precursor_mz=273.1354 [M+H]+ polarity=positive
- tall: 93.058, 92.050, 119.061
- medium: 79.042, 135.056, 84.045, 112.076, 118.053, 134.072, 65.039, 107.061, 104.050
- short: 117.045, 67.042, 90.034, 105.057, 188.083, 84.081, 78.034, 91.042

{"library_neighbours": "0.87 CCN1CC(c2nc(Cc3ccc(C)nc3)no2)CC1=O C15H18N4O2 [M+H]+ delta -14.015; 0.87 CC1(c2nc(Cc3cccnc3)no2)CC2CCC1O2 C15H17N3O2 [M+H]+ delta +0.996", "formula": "C14H16N4O2", "smiles": "CCN1CC(c2nc(Cc3cccnc3)no2)CC1=O", "instrument": "Bruker timsTOF Pro 2", "collision_energy": "60 eV", "ccs": "156.9"}
